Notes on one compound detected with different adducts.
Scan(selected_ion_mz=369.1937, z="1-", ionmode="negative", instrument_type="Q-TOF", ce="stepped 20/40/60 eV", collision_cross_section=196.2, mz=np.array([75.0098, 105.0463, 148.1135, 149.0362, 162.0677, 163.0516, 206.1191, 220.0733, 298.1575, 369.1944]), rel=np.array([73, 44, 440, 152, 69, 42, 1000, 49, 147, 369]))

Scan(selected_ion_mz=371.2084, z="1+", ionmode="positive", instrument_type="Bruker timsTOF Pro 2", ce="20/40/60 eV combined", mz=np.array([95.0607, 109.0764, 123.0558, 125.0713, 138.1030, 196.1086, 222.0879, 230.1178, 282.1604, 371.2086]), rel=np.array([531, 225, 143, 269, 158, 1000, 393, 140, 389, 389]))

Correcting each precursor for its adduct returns 370.2010 from 369.1937 as [M-H]-, 370.2011 from 371.2084 as [M+H]+.
formula	C20H26N4O3
fragments	from the [M-H]- precursor, 298.1575 C17H20N3O2-; 206.1191 C12H16NO2-; 162.0677 C8H8N3O-; 149.0362 C7H5N2O2-; 148.1135 C10H14N-
smiles	CCc1ccc(CC)c(NC(=O)C2OCC(=O)N(C)C2c2cnn(C)c2)c1
